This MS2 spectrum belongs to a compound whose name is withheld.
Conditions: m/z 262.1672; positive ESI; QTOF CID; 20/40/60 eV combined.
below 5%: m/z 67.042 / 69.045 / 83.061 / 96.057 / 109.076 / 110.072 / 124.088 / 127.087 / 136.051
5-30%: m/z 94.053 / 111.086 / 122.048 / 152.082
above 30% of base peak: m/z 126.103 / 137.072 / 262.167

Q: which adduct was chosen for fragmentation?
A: [M+H]+
Q: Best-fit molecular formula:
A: C13H19N5O
Q: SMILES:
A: Cc1nn(C)c(NC(=O)c2cc(C(C)C)[nH]n2)c1C
